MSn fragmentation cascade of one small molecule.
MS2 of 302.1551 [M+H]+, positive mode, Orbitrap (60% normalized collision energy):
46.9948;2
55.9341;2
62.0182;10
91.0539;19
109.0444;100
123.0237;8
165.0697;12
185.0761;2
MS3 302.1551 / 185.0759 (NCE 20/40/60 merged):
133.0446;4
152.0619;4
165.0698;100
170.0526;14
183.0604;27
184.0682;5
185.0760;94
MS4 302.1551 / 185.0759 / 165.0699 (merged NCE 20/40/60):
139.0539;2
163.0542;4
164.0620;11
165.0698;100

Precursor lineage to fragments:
C18H21FNO2+, minus C5H11NO2 gives C13H10F+, minus FH gives C13H9+
Formula	C18H20FNO2
Smiles	COc1cccc(CNC2CC2)c1OCc1ccccc1F
